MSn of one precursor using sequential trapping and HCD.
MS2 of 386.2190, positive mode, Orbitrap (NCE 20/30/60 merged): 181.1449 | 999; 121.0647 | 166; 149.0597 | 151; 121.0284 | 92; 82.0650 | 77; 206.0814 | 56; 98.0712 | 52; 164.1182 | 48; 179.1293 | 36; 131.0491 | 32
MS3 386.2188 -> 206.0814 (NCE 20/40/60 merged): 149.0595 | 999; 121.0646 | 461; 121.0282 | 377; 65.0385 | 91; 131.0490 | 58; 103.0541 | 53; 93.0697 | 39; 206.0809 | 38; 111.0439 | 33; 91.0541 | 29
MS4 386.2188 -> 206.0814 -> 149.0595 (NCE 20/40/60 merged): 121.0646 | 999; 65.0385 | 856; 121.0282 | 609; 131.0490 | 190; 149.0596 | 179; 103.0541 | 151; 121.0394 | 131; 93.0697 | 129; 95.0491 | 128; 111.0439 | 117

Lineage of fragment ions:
C20H28N5O3+ -(C9H16N4)-> C11H12NO3+ -(C2H3NO)-> C9H9O2+
Q: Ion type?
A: [M+H]+
Q: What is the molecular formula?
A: C20H27N5O3
Q: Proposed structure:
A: CCOc1ccccc1C(=O)NCC(=O)N1CCC(c2nncn2CC)CC1
